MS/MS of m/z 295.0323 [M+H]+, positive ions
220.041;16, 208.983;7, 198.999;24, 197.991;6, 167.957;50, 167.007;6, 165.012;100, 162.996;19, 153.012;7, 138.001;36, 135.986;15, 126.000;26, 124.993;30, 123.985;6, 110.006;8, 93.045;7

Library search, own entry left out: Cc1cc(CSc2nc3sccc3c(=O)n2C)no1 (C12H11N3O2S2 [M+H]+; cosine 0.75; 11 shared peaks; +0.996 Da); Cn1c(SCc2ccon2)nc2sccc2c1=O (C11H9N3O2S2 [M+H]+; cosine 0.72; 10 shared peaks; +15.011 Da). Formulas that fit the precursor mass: C11H10N4O2S2 (+1.7 ppm), C8H14ClF3N2S2 (+3.8 ppm), C18H11ClS (-6.7 ppm); 75 CHNOPSFCl formulas within 10 ppm. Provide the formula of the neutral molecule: C11H10N4O2S2. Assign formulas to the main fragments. 198.999 C7H7N2OS2+, 167.957 C6H2NOS2+, 165.012 C7H5N2OS+. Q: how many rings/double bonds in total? 9. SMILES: Cc1nc(CSc2nc3sccc3c(=O)n2C)no1. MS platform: Bruker timsTOF Pro 2. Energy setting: 40 eV. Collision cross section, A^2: 157.5.
